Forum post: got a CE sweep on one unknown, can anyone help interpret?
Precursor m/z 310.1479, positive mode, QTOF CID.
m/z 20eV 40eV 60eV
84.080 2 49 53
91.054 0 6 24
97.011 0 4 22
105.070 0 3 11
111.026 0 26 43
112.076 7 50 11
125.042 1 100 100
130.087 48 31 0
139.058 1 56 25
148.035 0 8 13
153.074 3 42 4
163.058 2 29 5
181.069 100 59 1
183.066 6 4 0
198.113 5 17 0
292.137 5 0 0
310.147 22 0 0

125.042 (C7H9S+) becomes the base peak at high energy, while 181.069 (C10H13OS+) holds that role at low energy.
ADDUCT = [M+H]+
FRAGMENTS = 198.113 C10H16NO3+; 181.069 C10H13OS+; 163.058 C10H11S+; 153.074 C9H13S+; 148.035 C9H8S+; 139.058 C8H11S+; 130.087 C6H12NO2+; 125.042 C7H9S+
FORMULA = C16H23NO3S
SMILES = Cc1cc(CCCC(=O)N2CCCC(C(=O)O)C2)c(C)s1
NAME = 1-[4-(2,5-dimethylthiophen-3-yl)butanoyl]piperidine-3-carboxylic acid
